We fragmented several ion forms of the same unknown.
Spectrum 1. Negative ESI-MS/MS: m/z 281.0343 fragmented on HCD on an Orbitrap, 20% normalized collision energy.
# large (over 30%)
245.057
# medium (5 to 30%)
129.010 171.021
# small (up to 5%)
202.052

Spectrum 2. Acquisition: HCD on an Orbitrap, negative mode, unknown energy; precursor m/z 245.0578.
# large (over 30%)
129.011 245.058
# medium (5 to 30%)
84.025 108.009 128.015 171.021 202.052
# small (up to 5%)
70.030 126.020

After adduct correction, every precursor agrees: 246.0649 from 281.0343 as [M+Cl]-, 246.0651 from 245.0578 as [M-H]-.
{"formula": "C9H11FN2O5", "fragments": "from the [M-H]- precursor, 202.052 C8H9FNO4-; 171.021 C6H4FN2O3-; 129.011 C4H2FN2O2-; 128.015 C5H3FNO2-; 108.009 C5H2NO2-", "class": "5-deoxyribonucleosides", "smiles": "CC1OC(n2cc(F)c(=O)[nH]c2=O)C(O)C1O", "name": "doxifluridine"}
